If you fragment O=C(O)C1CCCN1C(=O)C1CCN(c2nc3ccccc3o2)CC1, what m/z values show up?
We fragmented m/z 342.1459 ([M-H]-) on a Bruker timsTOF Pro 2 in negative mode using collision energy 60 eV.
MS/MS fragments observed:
above 30% of base peak: [114.0559 [C5H8NO2-], 132.0331 [C7H4N2O-], 133.0406 [C7H5N2O-]]
5-30%: [107.0367, 118.0298 [C7H4NO-]]
below 5%: [93.0356 [C6H5O-], 122.0621 [C7H8NO-], 159.0555 [C9H7N2O-]]
